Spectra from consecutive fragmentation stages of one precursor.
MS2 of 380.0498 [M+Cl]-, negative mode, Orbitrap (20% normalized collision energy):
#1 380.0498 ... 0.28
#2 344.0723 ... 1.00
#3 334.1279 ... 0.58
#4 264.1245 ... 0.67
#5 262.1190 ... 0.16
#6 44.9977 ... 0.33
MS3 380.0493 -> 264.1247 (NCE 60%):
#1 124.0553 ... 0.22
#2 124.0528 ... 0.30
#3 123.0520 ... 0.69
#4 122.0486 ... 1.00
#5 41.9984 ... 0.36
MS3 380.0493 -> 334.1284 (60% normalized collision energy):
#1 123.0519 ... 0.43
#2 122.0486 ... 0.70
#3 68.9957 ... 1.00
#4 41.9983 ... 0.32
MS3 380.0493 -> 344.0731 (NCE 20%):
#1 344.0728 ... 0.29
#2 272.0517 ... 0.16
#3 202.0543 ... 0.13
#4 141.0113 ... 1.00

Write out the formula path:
C15H20Cl2NO4S- -(ClH)-> C15H19ClNO4S-
Formula: C15H20ClNO4S
Smiles: Cc1ccc(Cl)c(OC(C)C(=O)NC2CCS(=O)(=O)CC2)c1
